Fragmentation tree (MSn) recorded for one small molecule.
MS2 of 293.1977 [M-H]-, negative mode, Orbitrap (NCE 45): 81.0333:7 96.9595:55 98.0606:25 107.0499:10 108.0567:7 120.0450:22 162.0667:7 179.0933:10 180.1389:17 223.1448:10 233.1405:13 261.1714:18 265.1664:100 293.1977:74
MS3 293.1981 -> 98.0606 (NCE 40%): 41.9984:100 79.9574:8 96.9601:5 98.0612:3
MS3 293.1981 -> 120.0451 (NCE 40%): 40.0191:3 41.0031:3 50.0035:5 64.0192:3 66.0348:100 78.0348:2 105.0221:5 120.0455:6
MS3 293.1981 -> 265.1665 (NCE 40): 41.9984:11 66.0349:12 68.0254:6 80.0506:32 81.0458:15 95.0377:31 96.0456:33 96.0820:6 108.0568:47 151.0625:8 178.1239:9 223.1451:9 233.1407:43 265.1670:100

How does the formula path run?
C15H25N4O2- -(C10H17N3O)-> C5H8NO-
C15H25N4O2- -(C2H4)-> C13H21N4O2-
Best-fit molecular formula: C15H26N4O2
What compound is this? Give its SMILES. CCC(CC)(CNC(=O)C1(Cc2cn[nH]n2)CCC1)OC
Proper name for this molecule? N-(2-ethyl-2-methoxybutyl)-1-[(1H-1,2,3-triazol-5-yl)methyl]cyclobutane-1-carboxamide
